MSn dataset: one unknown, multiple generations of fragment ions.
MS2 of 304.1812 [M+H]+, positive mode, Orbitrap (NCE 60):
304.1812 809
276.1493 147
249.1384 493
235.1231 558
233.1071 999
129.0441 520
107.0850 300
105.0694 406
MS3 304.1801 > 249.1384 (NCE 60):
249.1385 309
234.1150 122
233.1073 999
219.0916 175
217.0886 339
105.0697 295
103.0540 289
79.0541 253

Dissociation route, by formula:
C20H22N3+ -(C3H5N)-> C17H17N2+
{"formula": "C20H21N3", "smiles": "Cc1ccc(-c2nnc(N3CCCC3)c3ccccc23)cc1C", "name": "1-(3,4-dimethylphenyl)-4-(1-pyrrolidinyl)phthalazine"}
